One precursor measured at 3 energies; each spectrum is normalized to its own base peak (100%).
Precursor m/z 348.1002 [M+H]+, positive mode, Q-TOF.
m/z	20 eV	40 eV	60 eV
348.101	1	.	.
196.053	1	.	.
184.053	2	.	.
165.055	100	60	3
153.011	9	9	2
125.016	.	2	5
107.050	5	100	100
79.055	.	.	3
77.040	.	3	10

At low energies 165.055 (C9H9O3+) dominates the spectrum; 107.050 (C7H7O+) does so at high energies.
Question: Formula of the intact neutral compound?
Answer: C18H18ClNO4
Question: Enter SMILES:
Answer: Cc1ccc(C(=O)N(C)Cc2ccc(OCC(=O)O)cc2)cc1Cl
